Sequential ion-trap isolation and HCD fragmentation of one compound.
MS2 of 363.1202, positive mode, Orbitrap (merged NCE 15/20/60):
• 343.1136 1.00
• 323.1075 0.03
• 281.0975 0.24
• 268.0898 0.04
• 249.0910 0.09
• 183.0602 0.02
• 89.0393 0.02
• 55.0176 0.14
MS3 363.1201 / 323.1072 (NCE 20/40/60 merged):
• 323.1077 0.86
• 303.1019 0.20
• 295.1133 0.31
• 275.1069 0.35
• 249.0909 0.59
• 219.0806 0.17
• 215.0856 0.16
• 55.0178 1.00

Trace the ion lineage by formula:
C20H18F3O3+, minus F2H2 gives C20H16FO3+
1. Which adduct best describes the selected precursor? [M+H]+
2. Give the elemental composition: C20H17F3O3
3. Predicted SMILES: O=C1CCCC2=C1C(c1ccccc1C(F)(F)F)C1=C(CCCC1=O)O2
